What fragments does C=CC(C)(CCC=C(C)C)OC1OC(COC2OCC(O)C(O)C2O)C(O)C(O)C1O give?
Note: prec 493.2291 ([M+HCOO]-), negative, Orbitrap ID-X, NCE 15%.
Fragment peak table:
44.9980 38
161.0455 37
315.1793 221
447.2215 999
493.2268 89
